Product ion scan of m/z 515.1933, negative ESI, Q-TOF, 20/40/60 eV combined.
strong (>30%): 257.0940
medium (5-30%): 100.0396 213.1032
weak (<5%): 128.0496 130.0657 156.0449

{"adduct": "[2M-H]-", "formula": "C14H14N2O3", "fragments": "257.0940 C14H13N2O3-; 213.1032 C13H13N2O-; 156.0449 C10H6NO-; 100.0396 C4H6NO2-", "name": "1-[2-(1H-indol-3-yl)acetyl]azetidine-3-carboxylic acid", "smiles": "O=C(O)C1CN(C(=O)Cc2c[nH]c3ccccc23)C1"}
